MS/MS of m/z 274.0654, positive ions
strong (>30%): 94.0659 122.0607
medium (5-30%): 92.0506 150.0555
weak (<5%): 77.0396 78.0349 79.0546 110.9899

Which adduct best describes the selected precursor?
[M+H]+
What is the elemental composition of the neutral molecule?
C13H11N3O2S
What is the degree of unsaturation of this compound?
10
Connectivity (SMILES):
Cc1ccn(Cc2nc(-c3ccsc3)no2)c(=O)c1
MS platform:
Bruker timsTOF Pro 2
Energy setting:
40 eV
